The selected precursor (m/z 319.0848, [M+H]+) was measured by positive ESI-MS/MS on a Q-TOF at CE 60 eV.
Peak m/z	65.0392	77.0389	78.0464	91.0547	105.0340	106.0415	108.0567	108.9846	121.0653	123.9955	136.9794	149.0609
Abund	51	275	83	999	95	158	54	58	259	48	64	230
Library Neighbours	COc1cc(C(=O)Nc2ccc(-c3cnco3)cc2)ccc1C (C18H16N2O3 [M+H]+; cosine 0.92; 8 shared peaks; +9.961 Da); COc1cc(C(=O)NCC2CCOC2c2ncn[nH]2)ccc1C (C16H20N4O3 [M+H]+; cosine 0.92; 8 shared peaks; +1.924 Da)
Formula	C16H15ClN2O3
Fragments	149.0609 C9H9O2+; 136.9794 C7H2ClO+; 121.0653 C8H9O+; 108.9846 C6H2Cl+; 105.0340 C7H5O+; 91.0547 C7H7+; 78.0464 C6H6+; 77.0389 C6H5+
Smiles	COc1cc(C(=O)Nc2ccc(Cl)c(C(N)=O)c2)ccc1C
